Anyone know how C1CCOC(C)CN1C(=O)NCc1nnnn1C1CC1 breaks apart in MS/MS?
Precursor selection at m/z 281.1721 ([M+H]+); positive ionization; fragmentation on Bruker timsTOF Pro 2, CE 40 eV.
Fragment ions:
big peaks [>30%]:
84.045, 116.108, 142.087, 166.073, 114.092, 123.056, 83.024
mid-size peaks [5-30%]:
98.097, 86.060, 72.081, 96.081
small peaks [<5%]:
99.031, 95.062, 79.055, 86.097
CCS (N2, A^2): 163.5
